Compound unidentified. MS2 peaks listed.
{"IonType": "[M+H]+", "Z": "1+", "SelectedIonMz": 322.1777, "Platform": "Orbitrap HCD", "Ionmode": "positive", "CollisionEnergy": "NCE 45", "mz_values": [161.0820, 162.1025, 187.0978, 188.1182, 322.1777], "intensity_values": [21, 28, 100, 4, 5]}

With [M+H]+ as the ion type, we get M = 322.1777 - 1.0073 = 321.1704.
5 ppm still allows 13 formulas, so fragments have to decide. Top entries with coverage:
C17H19N7 +0.7 ppm, 100%
C9H20F5N7 +1.2 ppm, 66%
C14H20FN7O -2.8 ppm, 100%
C16H24ClN5 -5.0 ppm, 100%
Fragment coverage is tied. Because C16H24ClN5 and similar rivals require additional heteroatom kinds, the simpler C17H19N7 is chosen (+0.7 ppm; RDBE 12).
Fragments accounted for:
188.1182 C11H14N3+, loss of C6H6N4
187.0978 C10H11N4+, loss of C7H9N3
162.1025 C9H12N3+, loss of C8H8N4
161.0820 C8H9N4+, loss of C9H11N3
Fragment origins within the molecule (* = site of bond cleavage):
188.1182 *CCN(CC*)c1ncnc2c1CCC2
187.0978 *CCN(CC*)c1ncnc2[nH]ccc12
The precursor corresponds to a C17H19N7 species with structure c1nc2c(c(N3CCN(c4ncnc5[nH]ccc45)CC3)n1)CCC2.
